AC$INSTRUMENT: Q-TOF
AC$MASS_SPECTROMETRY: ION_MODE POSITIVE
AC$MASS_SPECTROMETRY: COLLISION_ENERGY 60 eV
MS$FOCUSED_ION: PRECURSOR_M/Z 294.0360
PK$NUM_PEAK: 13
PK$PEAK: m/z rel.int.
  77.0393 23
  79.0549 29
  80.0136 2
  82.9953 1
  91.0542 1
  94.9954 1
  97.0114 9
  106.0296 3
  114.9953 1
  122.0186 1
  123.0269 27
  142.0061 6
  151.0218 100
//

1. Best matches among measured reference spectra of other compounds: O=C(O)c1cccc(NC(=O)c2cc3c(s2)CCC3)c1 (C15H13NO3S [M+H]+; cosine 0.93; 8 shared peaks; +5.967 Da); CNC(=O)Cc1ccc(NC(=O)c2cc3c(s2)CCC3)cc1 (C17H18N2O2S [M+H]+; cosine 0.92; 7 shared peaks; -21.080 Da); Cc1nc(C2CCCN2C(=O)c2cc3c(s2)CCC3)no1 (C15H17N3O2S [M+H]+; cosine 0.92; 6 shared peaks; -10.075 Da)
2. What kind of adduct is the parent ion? [M+H]+
3. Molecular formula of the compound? C14H12ClNO2S
4. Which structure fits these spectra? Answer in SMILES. O=C(Nc1ccc(O)c(Cl)c1)c1cc2c(s1)CCC2
